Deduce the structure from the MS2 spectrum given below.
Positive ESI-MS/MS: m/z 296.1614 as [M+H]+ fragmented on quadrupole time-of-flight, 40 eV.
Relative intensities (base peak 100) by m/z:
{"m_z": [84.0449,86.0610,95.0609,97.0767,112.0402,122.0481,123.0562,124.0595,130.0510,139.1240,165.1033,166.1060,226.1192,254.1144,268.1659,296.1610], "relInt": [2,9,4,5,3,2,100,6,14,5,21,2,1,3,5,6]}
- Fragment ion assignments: 165.1033 C9H13N2O+, 130.0510 C5H8NO3+, 123.0562 C6H7N2O+
- State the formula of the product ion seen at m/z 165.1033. C9H13N2O+
- What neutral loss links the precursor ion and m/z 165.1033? C5H9NO3
- Molecular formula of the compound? C14H21N3O4
- Total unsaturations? 6
- Compound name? 4-(3,5-dimethyl-1-propyl-1H-pyrazole-4-carbonyl)morpholine-2-carboxylic acid
- Please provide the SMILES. C(=O)(c1c(C)nn(CCC)c1C)N1CCOC(C(=O)O)C1
